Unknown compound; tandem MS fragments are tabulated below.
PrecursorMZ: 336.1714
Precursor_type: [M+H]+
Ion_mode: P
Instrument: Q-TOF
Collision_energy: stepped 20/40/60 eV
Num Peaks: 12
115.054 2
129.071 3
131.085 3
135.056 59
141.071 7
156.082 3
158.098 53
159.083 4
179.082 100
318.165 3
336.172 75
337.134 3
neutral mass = 335.1634
formula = C20H21N3O2
smiles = c1cccc(C2CCCCN2C(=O)c2cc(C)nc3onc(C)c23)c1
